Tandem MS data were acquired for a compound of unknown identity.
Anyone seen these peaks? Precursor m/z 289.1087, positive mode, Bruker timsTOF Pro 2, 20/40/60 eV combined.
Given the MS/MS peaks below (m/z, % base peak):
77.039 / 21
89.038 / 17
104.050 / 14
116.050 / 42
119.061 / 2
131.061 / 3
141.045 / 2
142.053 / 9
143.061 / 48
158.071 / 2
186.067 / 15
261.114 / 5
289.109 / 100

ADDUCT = [M+H]+
FORMULA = C17H12N4O
SMILES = Cc1cccc2c1ncn1c(=O)c(-c3ccccc3)nnc21
